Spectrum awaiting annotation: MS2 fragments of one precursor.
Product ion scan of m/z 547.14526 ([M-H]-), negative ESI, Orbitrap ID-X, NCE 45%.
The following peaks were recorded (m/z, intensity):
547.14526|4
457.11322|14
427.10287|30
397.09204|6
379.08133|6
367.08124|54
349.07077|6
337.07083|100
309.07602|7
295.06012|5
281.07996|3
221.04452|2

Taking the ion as [M-H]-, the neutral mass is 547.14526 + 1.0073 = 548.1525 Da.
For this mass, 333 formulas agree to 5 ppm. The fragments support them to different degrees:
C27H27ClF2N2O6 -0.1 ppm, 100%
C20H21FN10O8 -0.5 ppm, 100%
C26H28O13 -0.8 ppm, 99%
Result: C26H28O13 (-0.8 ppm, RDBE 13). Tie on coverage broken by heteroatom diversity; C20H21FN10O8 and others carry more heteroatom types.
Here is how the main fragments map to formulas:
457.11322 C23H21O10-, loss of C3H6O3
427.10287 C22H19O9-, loss of C4H8O4
397.09204 C21H17O8-, loss of C5H10O5
379.08133 C21H15O7-, loss of C5H12O6
367.08124 C20H15O7-, loss of a hexose (C6H12O6)
349.07077 C20H13O6-, loss of C6H14O7
337.07083 C19H13O6-, loss of C7H14O7
309.07602 C18H13O5-, loss of C8H14O8
295.06012 C17H11O5-, loss of C9H16O8
State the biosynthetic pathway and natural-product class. Shikimates and Phenylpropanoids / Flavonoids / Flavones
What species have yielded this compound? Scutellaria baicalensis
These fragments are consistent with Chrysin 6-C-glucoside 8-C-arabinoside, C26H28O13 (O=c1cc(-c2ccccc2)oc2c(C3OCC(O)C(O)C3O)c(O)c(C3OC(CO)C(O)C(O)C3O)c(O)c12).
